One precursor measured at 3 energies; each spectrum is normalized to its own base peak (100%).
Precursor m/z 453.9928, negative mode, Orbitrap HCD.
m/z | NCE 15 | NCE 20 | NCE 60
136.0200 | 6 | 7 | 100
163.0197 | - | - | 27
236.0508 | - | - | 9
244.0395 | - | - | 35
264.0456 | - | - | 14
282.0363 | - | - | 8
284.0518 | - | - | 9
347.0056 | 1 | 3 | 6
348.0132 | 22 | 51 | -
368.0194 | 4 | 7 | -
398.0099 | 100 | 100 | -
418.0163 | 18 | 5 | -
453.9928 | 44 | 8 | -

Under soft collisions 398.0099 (C17H8F4NO4S-) leads; under hard collisions 136.0200 (C7H3FNO-) leads.
{"adduct": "[M+Cl]-", "fragments": "418.0163 C17H9F5NO4S-; 398.0099 C17H8F4NO4S-; 163.0197 C9H4FO2-; 136.0200 C7H3FNO-", "formula": "C17H10F5NO4S", "class": "Organooxygen compounds / Ethers", "smiles": "c1(Oc2ccc(S(=O)(=O)C(F)F)c3c2CC(F)(F)C3O)cc(F)cc(C#N)c1", "name": "(Rac)-PT2399"}
